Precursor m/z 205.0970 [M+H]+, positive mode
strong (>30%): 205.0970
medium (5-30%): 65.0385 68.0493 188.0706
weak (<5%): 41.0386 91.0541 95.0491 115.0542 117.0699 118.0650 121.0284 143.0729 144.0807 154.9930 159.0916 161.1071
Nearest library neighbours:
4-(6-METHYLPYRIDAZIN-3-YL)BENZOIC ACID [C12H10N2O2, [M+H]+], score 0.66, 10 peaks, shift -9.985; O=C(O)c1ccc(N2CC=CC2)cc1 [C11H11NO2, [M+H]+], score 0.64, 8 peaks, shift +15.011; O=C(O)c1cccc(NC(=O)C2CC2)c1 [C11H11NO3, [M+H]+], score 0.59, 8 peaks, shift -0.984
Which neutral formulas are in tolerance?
C11H12N2O2 (-0.8 ppm), C6H13ClN6 (+3.4 ppm)
Based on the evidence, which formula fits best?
C11H12N2O2
Main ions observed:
188.0706 C11H10NO2+; 143.0729 C10H9N+; 68.0493 C4H6N+
Annotated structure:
O=C(O)c1ccc(NC2=NCCC2)cc1
Which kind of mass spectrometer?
Orbitrap ID-X
Collision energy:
NCE 20/30/60 merged
